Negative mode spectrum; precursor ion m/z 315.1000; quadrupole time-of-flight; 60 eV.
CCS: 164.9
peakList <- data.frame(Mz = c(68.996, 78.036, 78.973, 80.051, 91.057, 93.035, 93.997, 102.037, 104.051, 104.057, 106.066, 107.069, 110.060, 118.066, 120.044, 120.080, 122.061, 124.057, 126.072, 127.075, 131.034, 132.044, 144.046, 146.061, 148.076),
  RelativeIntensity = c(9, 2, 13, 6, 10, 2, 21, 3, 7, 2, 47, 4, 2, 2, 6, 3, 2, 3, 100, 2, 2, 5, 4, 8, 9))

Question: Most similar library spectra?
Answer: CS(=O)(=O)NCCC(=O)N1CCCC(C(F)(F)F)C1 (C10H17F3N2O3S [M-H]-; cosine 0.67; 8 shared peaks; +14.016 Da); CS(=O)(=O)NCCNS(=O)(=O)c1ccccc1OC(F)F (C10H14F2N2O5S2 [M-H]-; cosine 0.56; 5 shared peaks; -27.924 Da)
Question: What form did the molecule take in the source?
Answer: [M-H]-
Question: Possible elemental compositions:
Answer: C11H19F3N2O3S (+1.4 ppm), C17H17FN2OS (+8.6 ppm), C10H21FN2O6S (-10.0 ppm); 59 CHNOPSFCl formulas within 10 ppm
Question: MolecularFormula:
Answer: C11H19F3N2O3S
Question: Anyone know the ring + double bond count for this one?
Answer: 2
Question: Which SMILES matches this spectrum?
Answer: CC1C(C(F)(F)F)CCCN1C(=O)CCNS(C)(=O)=O
Question: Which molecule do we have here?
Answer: N-{3-[2-methyl-3-(trifluoromethyl)piperidin-1-yl]-3-oxopropyl}methanesulfonamide
